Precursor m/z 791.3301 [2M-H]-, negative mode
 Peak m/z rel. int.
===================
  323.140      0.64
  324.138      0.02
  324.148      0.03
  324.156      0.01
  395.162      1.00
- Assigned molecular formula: C22H24N2O5
- Peak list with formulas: 395.162 C22H23N2O5-, 323.140 C19H19N2O3-
- Tentative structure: O=C(O)CCN(CC1CCCO1)C(=O)c1ccc(C(=O)Nc2ccccc2)cc1
- Which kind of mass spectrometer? Bruker timsTOF Pro 2
- CE: 40 eV
- CCS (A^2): 268.6
